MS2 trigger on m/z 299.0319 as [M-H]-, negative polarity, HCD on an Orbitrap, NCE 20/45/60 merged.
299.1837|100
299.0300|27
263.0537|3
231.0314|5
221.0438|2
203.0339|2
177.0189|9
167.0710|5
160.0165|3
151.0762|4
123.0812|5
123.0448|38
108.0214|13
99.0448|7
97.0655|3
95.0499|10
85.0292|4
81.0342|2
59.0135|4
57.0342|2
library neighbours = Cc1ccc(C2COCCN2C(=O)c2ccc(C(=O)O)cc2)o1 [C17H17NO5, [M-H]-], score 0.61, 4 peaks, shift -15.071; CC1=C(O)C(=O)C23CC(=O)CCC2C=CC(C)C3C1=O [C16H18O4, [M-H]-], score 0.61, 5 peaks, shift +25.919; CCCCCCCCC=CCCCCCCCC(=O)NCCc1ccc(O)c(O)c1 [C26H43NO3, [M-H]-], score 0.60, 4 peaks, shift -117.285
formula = C13H13ClO6
class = Isocoumarins and derivatives
smiles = COc1cc(O)c2c(=O)oc(C(O)C(O)CCl)cc2c1
name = 3-(3-Chloro-1,2-dihydroxypropyl)-8-hydroxy-6-methoxyisochromen-1-one
